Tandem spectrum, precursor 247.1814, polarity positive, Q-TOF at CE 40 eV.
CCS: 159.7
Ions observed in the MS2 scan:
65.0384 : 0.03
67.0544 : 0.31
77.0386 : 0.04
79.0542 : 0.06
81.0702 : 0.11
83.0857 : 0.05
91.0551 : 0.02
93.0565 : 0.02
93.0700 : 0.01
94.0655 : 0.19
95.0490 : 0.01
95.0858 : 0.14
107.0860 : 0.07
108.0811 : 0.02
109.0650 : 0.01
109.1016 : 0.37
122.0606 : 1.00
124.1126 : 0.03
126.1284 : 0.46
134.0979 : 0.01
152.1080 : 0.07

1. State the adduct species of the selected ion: [M+H]+
2. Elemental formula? C15H22N2O
3. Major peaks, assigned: 126.1284 C8H16N+; 122.0606 C7H8NO+; 109.1016 C8H13+; 107.0860 C8H11+; 95.0858 C7H11+; 94.0655 C6H8N+; 81.0702 C6H9+; 67.0544 C5H7+
4. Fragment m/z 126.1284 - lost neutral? C7H7NO
5. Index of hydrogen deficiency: 6
6. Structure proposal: C1CCCC2CN(C(=O)c3[nH]c(C)cc3C)CC12
7. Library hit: 2-(3,5-dimethyl-1H-pyrrole-2-carbonyl)-octahydro-1H-isoindole
